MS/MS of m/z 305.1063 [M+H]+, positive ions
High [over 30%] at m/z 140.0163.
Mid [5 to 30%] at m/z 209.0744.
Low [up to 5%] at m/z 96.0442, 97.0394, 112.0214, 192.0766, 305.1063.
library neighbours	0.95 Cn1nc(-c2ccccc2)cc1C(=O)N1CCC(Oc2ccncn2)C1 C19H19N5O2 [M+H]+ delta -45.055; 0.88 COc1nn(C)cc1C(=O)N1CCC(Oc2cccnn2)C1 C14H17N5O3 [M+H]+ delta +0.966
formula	C14H16N4O2S
fragments	209.0744 C10H13N2OS+; 140.0163 C6H6NOS+
groups	amide; pyrrolidine; thiazole
smiles	c1(C)nc(C)c(C(=O)N2CCC(Oc3cnccn3)C2)s1
instrument	Orbitrap ID-X
collision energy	30% (normalized)
